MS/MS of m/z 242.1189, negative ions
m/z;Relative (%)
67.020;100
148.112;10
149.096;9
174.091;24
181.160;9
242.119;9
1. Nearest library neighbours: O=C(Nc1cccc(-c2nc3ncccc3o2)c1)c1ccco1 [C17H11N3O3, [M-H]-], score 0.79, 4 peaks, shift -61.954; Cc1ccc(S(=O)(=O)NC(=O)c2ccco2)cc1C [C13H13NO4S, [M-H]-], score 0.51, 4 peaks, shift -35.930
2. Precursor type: [M-H]-
3. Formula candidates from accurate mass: C15H17NO2 (+1.0 ppm), C10H20F3NS (-2.8 ppm), C10H18ClN5 (+4.5 ppm); 10 CHNOPSFCl formulas within 10 ppm
4. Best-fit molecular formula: C15H17NO2
5. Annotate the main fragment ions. 174.091 C11H12NO-, 148.112 C10H14N-, 67.020 C4H3O-
6. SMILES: c1ccc(C(C)C)c(NC(=O)c2ccoc2)c1C
7. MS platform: Bruker timsTOF Pro 2
8. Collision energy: 40 eV
9. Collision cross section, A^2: 157.8
